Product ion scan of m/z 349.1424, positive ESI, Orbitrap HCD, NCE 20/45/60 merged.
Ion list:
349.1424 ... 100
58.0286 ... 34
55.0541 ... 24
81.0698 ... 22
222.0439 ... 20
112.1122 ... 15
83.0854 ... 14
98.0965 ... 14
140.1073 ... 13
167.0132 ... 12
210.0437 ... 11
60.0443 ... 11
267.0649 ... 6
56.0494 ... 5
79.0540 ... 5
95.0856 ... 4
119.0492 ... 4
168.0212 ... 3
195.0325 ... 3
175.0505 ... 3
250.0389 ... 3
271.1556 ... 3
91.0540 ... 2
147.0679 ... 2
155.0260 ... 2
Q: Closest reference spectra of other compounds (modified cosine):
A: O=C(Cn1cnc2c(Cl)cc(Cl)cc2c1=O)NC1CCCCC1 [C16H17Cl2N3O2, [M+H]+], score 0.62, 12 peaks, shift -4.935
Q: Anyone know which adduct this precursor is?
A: [M+H]+
Q: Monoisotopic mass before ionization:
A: 348.1353
Q: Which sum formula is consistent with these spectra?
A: C17H21ClN4O2
Q: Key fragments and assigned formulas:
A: 81.0698 C6H9+; 58.0286 C2H4NO+; 55.0541 C4H7+
Q: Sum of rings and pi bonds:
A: 9
Q: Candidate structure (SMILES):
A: c1cc(-c2cn(CC(=O)NC3CCCCC3)nn2)cc(OC)c1Cl
